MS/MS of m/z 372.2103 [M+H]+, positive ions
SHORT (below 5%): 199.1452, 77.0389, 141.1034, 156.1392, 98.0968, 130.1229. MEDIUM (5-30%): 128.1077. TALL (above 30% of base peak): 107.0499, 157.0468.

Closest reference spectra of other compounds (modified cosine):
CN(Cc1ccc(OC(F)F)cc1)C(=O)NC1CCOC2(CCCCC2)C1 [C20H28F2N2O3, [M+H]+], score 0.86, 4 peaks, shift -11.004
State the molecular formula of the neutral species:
C18H27F2N3O3
Fragment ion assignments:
199.1452 C10H19N2O2+, 157.0468 C8H7F2O+, 128.1077 C7H14NO+
Diagnostic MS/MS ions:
77.0389 = phenyl
Structure, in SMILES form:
CC1CN(CCCNC(=O)NCc2ccc(OC(F)F)cc2)CC(C)O1
Instrument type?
Bruker timsTOF Pro 2
Which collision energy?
60 eV
Collision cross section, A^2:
183.8
